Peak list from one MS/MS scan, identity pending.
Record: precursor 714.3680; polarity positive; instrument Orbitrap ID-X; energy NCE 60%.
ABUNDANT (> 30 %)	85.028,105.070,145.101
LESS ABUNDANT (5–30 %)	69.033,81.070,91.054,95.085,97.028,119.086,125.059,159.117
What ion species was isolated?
[M+NH4]+
Chemical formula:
C35H52O14
Which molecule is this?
Xysmalorin
Deduced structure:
C1(O)C(CO)OC(OC2CCC3(C)C(=CCC4C3CCC3(C)C(C5=CC(=O)OC5)CCC43O)C2)C(OC2OC(CO)C(O)C(O)C2O)C1O
